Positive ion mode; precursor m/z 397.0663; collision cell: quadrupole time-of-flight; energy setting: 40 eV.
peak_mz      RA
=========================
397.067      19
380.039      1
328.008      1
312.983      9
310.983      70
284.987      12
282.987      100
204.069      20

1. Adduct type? [M+H]+
2. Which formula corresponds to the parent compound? C19H17BrN4O
3. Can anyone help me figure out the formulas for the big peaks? 310.983 C15H8BrN2O+, 282.987 C14H8BrN2+, 204.069 C14H8N2+
4. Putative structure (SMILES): NC1CCN(C(=O)c2cc(-c3cccnc3)nc3c(Br)cccc23)C1
